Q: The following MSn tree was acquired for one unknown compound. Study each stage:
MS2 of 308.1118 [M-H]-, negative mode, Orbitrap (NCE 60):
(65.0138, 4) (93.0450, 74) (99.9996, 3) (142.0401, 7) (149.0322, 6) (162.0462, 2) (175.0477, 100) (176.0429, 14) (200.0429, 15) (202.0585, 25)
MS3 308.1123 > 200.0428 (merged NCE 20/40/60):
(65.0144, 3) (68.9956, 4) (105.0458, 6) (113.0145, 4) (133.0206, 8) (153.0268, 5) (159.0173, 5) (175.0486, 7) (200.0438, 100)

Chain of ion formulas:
C14H13F3N5- -(C6H8N2)-> C8H5F3N3-
1. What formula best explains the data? C14H14F3N5
2. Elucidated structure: Cc1nc(NC2CN(c3ccccn3)C2)cc(C(F)(F)F)n1
3. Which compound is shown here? 2-methyl-N-[1-(pyridin-2-yl)azetidin-3-yl]-6-(trifluoromethyl)pyrimidin-4-amine
